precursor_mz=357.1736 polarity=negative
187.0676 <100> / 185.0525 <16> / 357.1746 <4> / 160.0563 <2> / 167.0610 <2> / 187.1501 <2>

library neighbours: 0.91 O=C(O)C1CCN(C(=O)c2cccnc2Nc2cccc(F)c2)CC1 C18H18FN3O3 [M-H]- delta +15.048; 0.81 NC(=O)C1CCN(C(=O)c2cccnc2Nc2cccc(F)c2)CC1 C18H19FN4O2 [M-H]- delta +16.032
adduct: [M-H]-
formula: C19H23FN4O2
precursor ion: C19H22FN4O2-
fragments: 187.0676 C11H8FN2-; 185.0525 C11H6FN2-
groups: amide; tertiary amine; aniline nitrogen; benzene ring; pyridine; morpholine; aryl fluoride
smiles: C1CN(CCCNC(=O)c2cccnc2Nc2cccc(F)c2)CCO1
name: 2-[(3-fluorophenyl)amino]-N-[3-(morpholin-4-yl)propyl]pyridine-3-carboxamide
instrument: Bruker timsTOF Pro 2
collision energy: 40 eV
ccs: 187.2
